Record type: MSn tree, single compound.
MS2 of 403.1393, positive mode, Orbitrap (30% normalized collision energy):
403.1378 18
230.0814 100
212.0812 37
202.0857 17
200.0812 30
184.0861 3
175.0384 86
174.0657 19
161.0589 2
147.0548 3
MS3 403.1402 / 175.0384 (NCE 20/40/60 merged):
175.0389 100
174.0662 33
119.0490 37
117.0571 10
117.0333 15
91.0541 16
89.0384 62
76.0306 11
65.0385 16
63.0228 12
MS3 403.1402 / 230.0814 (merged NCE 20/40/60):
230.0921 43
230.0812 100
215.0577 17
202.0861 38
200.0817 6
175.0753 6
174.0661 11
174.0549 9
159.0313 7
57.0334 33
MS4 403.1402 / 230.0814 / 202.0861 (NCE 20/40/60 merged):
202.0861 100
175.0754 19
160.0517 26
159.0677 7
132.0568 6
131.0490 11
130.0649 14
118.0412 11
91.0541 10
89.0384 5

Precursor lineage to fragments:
C22H19N4O4+, minus C12H12N4O gives C10H7O3+
C22H19N4O4+, minus C9H7N3O gives C13H12NO3+, minus CO gives C12H12NO2+
adduct: [M+H]+
formula: C22H18N4O4
smiles: COc1cccc2cc(C(=O)N3CC(n4nc(-c5ccncc5)ccc4=O)C3)oc12
